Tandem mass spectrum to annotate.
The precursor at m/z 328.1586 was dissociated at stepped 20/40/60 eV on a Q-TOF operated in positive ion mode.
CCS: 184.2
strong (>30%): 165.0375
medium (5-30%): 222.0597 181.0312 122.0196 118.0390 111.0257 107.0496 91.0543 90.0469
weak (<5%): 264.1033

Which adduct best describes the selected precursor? [M+H]+
Mass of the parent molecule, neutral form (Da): 327.1504
Formula, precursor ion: C16H26NO4S+
What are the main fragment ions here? 222.0597 C11H12NO2S+; 181.0312 C9H9O2S+; 107.0496 C7H7O+; 91.0543 C7H7+; 90.0469 C7H6+
Calculated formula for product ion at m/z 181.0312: C9H9O2S+
What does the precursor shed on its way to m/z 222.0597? C5H14O2
Do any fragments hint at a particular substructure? 91.0543 = benzyl/tropylium
Which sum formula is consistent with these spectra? C16H25NO4S
Degrees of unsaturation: 5
Contained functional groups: methoxy, sulfonamide, benzene ring
Structure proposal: COc1ccccc1CCN(C)S(=O)(=O)CC1CCOCC1
